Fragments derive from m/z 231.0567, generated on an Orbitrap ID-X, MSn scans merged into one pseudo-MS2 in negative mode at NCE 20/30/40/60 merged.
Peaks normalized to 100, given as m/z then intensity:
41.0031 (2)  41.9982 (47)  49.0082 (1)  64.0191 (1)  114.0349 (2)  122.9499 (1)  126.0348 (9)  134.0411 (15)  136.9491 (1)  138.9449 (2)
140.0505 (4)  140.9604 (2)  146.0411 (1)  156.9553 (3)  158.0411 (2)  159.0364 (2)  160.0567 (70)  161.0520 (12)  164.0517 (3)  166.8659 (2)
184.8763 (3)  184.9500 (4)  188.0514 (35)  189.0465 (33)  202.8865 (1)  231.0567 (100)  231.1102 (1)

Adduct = [M-H]-
Formula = C12H9FN2O2
Fragments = 188.0514 C11H7FNO-, 160.0567 C10H7FN-, 41.9982 CNO-
Neutral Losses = CHNO (isocyanic acid) to 188.0514
Class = Organoheterocyclic compounds > Indoles and derivatives > Indoles
Smiles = c1(C2CC(=O)NC2=O)c[nH]c2ccc(F)cc12
